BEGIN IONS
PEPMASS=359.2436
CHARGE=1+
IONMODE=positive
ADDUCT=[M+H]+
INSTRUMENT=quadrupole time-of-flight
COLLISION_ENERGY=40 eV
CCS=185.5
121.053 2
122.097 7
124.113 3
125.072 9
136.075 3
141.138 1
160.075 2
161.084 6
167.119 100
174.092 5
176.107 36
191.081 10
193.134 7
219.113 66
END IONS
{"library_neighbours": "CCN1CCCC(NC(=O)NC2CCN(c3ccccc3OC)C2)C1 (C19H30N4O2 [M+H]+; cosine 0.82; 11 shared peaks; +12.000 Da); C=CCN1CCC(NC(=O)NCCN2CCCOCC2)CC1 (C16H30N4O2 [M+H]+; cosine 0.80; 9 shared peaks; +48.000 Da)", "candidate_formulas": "C15H31ClN8 (+0.8 ppm), C20H30N4O2 (-1.5 ppm), C13H30N10S (-3.5 ppm); 24 CHNOPSFCl formulas within 10 ppm", "formula": "C20H30N4O2", "fragments": "219.113 C12H15N2O2+; 176.107 C11H14NO+; 167.119 C9H15N2O+", "smiles": "COc1ccccc1N1CCC(NC(=O)NCC2CCN(C3CC3)C2)C1"}
